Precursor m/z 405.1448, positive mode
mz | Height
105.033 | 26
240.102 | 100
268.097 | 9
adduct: [M+H]+
candidate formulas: C16H25F4O5P (-0.1 ppm), C23H20N2O5 (+0.7 ppm), C17H26Cl2N4O3 (-1.7 ppm), C11H23F2N6O6P (-2.4 ppm), C14H26ClFN2O8 (+3.3 ppm); 81 CHNOPSFCl formulas within 5 ppm
formula: C23H20N2O5
groups: carboxylic acid; amide; phenol; benzene ring
smiles: O=C(O)c1ccc(NC(=O)C(Cc2ccc(O)cc2)NC(=O)c2ccccc2)cc1
name: bentiromide
instrument: Orbitrap ID-X
collision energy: 20% (normalized)
